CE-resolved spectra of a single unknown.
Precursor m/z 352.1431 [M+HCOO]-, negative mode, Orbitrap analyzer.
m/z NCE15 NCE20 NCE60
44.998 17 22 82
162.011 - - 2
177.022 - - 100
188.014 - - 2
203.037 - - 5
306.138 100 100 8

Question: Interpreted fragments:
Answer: 306.138 C16H21ClN3O-
Question: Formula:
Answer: C16H22ClN3O
Question: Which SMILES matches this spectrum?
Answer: CC(CCCNCCO)Nc1ccnc2cc(Cl)ccc12
Question: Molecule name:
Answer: Cletoquine
